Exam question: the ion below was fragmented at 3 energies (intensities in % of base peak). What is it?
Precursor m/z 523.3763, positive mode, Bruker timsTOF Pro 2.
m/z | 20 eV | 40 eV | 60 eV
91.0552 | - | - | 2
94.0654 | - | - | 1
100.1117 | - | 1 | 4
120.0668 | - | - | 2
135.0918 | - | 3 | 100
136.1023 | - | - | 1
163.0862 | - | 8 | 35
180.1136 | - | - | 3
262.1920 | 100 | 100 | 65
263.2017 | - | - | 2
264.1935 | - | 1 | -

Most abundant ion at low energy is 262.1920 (C15H24N3O+); at high energy it is 135.0918 (C8H11N2+).
1. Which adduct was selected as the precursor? [2M+H]+
2. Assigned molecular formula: C15H23N3O
3. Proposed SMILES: Cc1n[nH]c2c1CC(C(=O)NCC1CCCC1)CC2
